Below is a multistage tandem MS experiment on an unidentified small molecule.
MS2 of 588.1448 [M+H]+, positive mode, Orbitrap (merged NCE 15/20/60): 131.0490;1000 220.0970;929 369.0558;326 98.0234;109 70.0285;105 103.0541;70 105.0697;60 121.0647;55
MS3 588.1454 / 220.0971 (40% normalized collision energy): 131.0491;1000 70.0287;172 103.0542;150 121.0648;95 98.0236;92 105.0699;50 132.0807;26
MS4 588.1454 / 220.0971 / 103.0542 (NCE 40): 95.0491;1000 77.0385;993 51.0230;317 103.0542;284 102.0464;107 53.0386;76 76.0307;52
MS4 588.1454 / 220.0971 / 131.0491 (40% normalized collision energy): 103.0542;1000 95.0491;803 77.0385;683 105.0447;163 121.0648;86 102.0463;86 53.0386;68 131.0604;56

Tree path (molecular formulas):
C32H28Cl2N3O4+, minus C20H14Cl2N2O gives C12H14NO3+, minus C4H7NO3 gives C8H7+
C32H28Cl2N3O4+, minus C20H14Cl2N2O gives C12H14NO3+, minus C3H7NO2 gives C9H7O+
Q: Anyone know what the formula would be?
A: C32H27Cl2N3O4
Q: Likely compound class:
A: Azoles / Pyrazoles
Q: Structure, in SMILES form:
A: COc1ccc2cc(-c3cc(-c4cc(Cl)cc(Cl)c4)nn3C(C)c3ccc(C(=O)NCCC(=O)O)cc3)ccc2c1
